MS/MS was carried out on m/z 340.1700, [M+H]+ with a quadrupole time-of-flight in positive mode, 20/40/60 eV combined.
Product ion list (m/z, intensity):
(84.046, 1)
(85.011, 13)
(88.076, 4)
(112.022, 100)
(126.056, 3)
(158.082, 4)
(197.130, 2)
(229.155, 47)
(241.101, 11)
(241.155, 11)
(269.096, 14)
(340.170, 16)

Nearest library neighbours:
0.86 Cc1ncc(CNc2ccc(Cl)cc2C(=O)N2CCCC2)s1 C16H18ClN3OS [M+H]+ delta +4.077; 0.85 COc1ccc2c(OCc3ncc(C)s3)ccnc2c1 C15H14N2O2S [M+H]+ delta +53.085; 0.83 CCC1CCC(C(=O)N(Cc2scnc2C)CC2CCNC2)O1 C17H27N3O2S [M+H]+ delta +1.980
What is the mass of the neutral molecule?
339.1617
Based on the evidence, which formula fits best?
C16H25N3O3S
Main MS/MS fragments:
269.096 C12H17N2O3S+, 229.155 C11H21N2O3+, 112.022 C5H6NS+
Degrees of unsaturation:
6
Propose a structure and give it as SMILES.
CCCN1CC(C(=O)N(CCOC)Cc2scnc2C)CC1=O
